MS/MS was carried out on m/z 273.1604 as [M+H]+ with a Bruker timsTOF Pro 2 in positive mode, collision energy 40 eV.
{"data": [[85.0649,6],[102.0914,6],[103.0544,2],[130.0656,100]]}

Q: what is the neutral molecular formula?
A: C16H20N2O2
Q: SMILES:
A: O=C(CCc1c[nH]c2ccccc12)NC1CCCOC1
